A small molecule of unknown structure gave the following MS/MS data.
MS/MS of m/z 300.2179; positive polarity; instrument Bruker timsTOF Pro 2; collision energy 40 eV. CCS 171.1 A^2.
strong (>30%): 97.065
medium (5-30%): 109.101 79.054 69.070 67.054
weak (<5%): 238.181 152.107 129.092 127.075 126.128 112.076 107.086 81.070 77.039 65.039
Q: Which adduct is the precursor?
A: [M+H]+
Q: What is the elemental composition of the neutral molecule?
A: C16H29NO4
Q: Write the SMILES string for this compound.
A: COCC1(C(=O)NCC2CCCC(CO)C2)CCOCC1
